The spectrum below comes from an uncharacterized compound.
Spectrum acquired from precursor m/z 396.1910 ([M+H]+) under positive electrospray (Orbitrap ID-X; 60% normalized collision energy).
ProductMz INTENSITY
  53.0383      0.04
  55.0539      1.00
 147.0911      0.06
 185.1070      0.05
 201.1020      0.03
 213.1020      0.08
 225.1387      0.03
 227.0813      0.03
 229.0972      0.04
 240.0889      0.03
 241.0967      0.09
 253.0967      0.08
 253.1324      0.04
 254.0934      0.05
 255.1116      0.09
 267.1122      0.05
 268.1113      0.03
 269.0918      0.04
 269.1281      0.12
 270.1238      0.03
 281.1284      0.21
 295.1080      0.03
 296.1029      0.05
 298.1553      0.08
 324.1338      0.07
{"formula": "C22H25N3O4", "class": "Phenylpyridines", "smiles": "O=C1Nc2nc(-c3c(O)cccc3OCC3CC3)cc(C3CCCNC3)c2CO1"}
